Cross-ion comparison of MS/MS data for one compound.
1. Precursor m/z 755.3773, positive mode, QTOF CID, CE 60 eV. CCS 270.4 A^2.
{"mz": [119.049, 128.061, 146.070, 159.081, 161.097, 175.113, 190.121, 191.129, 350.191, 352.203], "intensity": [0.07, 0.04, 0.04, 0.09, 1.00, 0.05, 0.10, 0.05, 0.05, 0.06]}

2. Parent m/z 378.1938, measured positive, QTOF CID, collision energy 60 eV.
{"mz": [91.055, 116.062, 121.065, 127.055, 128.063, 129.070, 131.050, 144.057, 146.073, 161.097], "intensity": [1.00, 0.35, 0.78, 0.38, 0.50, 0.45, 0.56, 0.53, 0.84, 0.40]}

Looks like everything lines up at 377.1850 from 755.3773 as [2M+H]+; 377.1865 from 378.1938 as [M+H]+ neutral.
FORMULA: C21H23N5O2
FRAGMENTS: from the [2M+H]+ precursor, 190.121 C12H16NO+; 175.113 C12H15O+; 161.097 C11H13O+; 159.081 C11H11O+; 119.049 C8H7O+
SMILES: COc1cccc(C2CC(N(C)C(=O)Cn3nnc(-c4ccccc4)n3)C2)c1
NAME: N-methyl-2-(5-phenyl-2H-1,2,3,4-tetrazol-2-yl)-N-[(1r,3r)-3-(3-methoxyphenyl)cyclobutyl]acetamide
